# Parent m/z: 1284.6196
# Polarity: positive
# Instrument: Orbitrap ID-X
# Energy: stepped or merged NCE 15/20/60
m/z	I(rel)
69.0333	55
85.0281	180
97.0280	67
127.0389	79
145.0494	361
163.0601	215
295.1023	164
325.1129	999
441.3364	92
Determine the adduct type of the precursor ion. [M+NH4]+
Neutral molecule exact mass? 1266.5881
What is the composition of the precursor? C59H98NO29+
Which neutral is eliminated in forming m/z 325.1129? C47H77NO19
Anyone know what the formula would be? C59H94O29
Assign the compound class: Terpene glycosides
Write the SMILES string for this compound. C12=CCC3C4(C)CCC(OC5OCC(O)C(O)C5O)C(C)(C(=O)O)C4CCC3(C)C1(C)CCC1(C(=O)OC3OC(COC4OC(CO)C(O)C(O)C4OC4OC(CO)C(O)C(O)C4O)C(O)C(OC4OC(CO)C(O)C(O)C4O)C3O)CCC(C)(C)CC21
